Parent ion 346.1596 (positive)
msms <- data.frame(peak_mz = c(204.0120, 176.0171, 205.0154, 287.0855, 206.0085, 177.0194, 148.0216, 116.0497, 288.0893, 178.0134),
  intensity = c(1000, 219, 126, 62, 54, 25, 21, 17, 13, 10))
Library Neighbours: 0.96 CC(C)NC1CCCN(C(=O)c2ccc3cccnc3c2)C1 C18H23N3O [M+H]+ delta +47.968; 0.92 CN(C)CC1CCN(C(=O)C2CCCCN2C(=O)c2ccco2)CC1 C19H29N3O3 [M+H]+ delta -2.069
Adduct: [M+H]+
Candidate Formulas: C16H28NO3PS (-1.2 ppm), C26H19N (+1.7 ppm), C18H23N3O2S (+3.6 ppm), C15H21F2N3O4 (+6.7 ppm); 56 CHNOPSFCl formulas within 10 ppm
Formula: C18H23N3O2S
Smiles: CC(C)NC1CCCN(C(=O)c2cccc(Oc3nccs3)c2)C1
Instrument: Bruker timsTOF Pro 2
Collision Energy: 40 eV
Ccs: 186.0
